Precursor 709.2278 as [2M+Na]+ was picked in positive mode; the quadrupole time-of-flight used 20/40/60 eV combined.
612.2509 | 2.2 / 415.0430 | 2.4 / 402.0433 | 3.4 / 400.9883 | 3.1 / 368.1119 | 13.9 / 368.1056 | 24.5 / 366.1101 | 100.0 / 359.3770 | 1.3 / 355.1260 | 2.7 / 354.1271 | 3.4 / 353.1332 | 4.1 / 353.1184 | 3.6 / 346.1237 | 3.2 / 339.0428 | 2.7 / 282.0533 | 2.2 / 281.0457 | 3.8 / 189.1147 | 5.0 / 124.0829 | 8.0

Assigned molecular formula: C17H18ClN5O
Functional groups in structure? amide, benzene ring, indole, piperidine, aryl chloride
Q: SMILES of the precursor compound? Cn1cnnc1C1CCN(C(=O)c2[nH]c3ccccc3c2Cl)CC1
